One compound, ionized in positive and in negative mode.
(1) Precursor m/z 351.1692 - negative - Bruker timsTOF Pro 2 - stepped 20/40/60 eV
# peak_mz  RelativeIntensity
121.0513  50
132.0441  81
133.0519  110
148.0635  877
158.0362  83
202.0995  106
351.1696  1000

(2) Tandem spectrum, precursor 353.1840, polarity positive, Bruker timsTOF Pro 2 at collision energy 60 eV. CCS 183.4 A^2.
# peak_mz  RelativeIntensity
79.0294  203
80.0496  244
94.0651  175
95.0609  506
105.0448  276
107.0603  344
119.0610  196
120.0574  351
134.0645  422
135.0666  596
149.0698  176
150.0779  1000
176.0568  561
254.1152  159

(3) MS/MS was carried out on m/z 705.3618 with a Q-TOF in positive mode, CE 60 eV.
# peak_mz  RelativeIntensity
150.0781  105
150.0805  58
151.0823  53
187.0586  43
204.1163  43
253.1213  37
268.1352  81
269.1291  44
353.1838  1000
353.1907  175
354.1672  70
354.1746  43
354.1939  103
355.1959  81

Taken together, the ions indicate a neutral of 352.1765 from 351.1692 as [M-H]-, 352.1767 from 353.1840 as [M+H]+, 352.1773 from 705.3618 as [2M+H]+.
{"formula": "C17H20N8O", "fragments": "from the [2M+H]+ precursor, 353.1838 C17H21N8O+, 150.0805 C8H10N2O+, 150.0781 C6H8N5+", "smiles": "Cc1nnc2ccc(NC3CC(=O)N(C4CC4)C3c3ccnn3C)nn12"}
